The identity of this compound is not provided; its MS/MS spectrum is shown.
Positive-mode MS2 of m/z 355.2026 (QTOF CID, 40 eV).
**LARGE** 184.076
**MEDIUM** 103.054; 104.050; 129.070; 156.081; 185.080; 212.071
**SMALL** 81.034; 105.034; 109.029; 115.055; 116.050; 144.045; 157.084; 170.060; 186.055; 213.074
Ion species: [M+H]+
Which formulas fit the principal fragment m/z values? 212.071 C13H10NO2+; 184.076 C12H10NO+; 156.081 C11H10N+; 104.050 C7H6N+
For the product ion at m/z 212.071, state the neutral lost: C8H17NO
Give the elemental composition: C21H26N2O3
Groups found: amide, benzene ring, pyrrolidine
Tentative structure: CC(C)COC1CCN(C(=O)c2nc(-c3ccccc3)oc2C2CC2)C1
Which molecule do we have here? 5-cyclopropyl-4-[3-(2-methylpropoxy)pyrrolidine-1-carbonyl]-2-phenyl-1,3-oxazole
